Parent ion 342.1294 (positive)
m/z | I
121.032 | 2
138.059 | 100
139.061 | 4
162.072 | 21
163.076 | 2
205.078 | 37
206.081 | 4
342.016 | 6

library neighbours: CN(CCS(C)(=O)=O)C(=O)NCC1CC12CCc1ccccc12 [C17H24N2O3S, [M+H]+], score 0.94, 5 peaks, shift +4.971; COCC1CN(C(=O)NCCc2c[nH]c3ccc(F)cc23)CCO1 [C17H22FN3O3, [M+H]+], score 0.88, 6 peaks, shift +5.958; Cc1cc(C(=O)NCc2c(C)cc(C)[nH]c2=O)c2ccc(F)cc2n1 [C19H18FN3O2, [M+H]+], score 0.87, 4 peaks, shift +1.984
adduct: [M+H]+
formula: C15H20FN3O3S
fragments: 205.078 C11H10FN2O+, 162.072 C10H9FN+, 138.059 C4H12NO2S+
rdbe: 7
groups: sulfone; urea; benzene ring; indole; aryl fluoride
smiles: CC(CS(C)(=O)=O)NC(=O)NCCc1c[nH]c2ccc(F)cc12
instrument: Bruker timsTOF Pro 2
collision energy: 20 eV
ccs: 248.3
